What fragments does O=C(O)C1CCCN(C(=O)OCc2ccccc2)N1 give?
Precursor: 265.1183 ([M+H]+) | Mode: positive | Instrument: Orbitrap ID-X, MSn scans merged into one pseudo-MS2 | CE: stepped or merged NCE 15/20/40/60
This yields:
91.0540; 999
65.0384; 371
221.1285; 228
85.0759; 55
175.1230; 48
63.0228; 45
51.0229; 42
120.0806; 22
